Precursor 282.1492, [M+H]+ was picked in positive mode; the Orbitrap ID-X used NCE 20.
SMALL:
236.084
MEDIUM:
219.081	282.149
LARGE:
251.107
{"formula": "C18H19NO2", "smiles": "COc1cc2c3c(c1O)-c1ccccc1CC3N(C)CC2", "name": "(-)-Lirinidine", "reported_from": "Liriodendron tulipifera, Annona purpurea, Nelumbo nucifera, among others"}
